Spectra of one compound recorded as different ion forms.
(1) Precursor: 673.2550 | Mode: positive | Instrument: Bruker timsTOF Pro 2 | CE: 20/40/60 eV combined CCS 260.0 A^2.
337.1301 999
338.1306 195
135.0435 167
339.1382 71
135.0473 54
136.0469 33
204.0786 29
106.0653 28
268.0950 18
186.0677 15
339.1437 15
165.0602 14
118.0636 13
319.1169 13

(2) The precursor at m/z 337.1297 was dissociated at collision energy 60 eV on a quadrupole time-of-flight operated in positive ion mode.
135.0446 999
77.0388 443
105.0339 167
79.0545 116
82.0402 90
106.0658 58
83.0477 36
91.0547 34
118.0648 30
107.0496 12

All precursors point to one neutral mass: 336.1239 from 673.2550 as [2M+H]+; 336.1224 from 337.1297 as [M+H]+.
{"formula": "C18H16N4O3", "fragments": "from the [M+H]+ precursor, 135.0446 C8H7O2+, 105.0339 C7H5O+, 82.0402 C3H4N3+, 79.0545 C6H7+, 77.0388 C6H5+", "smiles": "O=C(Cn1cncn1)N(Cc1ccc2c(c1)OCO2)c1ccccc1"}
